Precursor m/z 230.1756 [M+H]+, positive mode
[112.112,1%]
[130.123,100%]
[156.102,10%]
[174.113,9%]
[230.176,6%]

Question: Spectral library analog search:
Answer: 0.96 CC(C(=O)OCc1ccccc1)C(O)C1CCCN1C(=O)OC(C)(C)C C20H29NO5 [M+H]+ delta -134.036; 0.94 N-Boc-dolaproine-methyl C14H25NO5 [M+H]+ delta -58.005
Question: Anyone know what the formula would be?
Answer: C12H23NO3
Question: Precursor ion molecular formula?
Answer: C12H24NO3+
Question: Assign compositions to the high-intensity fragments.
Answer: 174.113 C8H16NO3+; 156.102 C8H14NO2+; 130.123 C7H16NO+
Question: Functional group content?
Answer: alcohol, carbamate, piperidine
Question: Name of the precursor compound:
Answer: Icaridin
Question: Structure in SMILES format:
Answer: CCC(C)OC(=O)N1CCCCC1CCO
Question: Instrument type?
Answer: Orbitrap ID-X
Question: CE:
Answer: 15% (normalized)
